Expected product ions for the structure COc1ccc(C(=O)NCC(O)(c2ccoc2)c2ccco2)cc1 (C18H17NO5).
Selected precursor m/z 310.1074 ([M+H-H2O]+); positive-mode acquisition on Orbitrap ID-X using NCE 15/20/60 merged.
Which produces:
135.0437 100
95.0488 12
310.1076 11
125.0593 10
92.0253 4
79.0539 3
77.0383 2
